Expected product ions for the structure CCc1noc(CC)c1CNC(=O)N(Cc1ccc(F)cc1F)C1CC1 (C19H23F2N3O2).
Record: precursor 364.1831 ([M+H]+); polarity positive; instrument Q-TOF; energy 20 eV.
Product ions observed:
strong (>30%): 126.0920 127.0360 364.1835
medium (5-30%): 156.0626 181.0979 184.0940 239.0998
